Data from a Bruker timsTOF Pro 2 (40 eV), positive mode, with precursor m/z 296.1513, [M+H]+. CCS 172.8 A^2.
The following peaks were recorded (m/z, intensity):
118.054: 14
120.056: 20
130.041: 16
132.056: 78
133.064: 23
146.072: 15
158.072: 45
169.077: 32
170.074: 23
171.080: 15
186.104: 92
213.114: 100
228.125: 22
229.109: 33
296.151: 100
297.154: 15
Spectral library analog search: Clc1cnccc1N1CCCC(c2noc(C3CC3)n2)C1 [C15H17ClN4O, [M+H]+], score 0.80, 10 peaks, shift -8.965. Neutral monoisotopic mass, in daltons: 295.1433. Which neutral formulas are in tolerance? C16H17N5O (+2.4 ppm), C12H23ClFN3O2 (-7.7 ppm), C13H27ClNO2P (-9.4 ppm); 21 CHNOPSFCl formulas within 10 ppm. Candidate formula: C16H17N5O. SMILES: N#Cc1cnccc1N1CCCC(c2noc(C3CC3)n2)C1.
